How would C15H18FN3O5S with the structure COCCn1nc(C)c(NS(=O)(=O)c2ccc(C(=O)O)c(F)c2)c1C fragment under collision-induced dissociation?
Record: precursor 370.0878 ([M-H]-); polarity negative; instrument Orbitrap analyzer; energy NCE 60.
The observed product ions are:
ABUNDANT, over 30%	49.0079; 75.0235 [C6H3-]; 94.0219 [C6H3F-]; 95.0297 [C6H4F-]; 109.0090 [C6H2FO-]; 111.0245; 157.9838; 158.9914
